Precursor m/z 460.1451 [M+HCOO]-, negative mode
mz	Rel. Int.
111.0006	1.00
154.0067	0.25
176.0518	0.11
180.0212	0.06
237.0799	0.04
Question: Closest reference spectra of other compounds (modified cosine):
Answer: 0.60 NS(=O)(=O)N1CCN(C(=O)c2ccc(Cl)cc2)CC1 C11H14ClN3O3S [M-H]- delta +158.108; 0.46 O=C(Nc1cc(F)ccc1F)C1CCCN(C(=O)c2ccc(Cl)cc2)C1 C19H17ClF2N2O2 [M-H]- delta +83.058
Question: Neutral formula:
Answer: C22H23ClFN3O2
Question: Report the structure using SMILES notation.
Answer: O=C(NC1CC1c1cccc(F)c1)N1CCCN(C(=O)c2ccc(Cl)cc2)CC1
Question: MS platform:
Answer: Bruker timsTOF Pro 2
Question: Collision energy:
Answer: 60 eV
Question: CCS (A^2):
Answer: 210.0
